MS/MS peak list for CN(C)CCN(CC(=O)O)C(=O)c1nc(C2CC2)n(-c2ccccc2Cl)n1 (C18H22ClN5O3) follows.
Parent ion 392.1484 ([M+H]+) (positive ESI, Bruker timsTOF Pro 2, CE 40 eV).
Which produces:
m/z:
151.0068 179.0017 246.0439 264.0545 289.0861 290.0728 303.1012 319.0966 347.0917
intensity:
8 5 100 6 9 8 98 9 22
assignment:
- - [C12H9ClN3O+] - [C14H14ClN4O+] - [C15H16ClN4O+] [C15H16ClN4O2+] [C16H16ClN4O3+]
